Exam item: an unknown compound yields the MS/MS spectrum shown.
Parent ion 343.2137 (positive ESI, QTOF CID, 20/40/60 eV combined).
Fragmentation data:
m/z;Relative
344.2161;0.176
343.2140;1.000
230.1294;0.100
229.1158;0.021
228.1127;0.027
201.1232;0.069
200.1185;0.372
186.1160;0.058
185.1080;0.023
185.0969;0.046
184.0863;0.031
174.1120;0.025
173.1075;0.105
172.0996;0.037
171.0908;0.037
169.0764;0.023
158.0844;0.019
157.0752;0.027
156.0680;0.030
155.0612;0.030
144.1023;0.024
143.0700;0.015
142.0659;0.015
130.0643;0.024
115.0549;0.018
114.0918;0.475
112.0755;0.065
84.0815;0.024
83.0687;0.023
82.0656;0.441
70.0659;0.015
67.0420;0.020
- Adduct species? [M+H]+
- Based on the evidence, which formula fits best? C19H26N4O2
- Which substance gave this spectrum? (2S,4S)-N-{[2-(dimethylamino)quinolin-4-yl]methyl}-4-methoxy-1-methylpyrrolidine-2-carboxamide
- Propose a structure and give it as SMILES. COC1CC(C(=O)NCc2cc(N(C)C)nc3ccccc23)N(C)C1
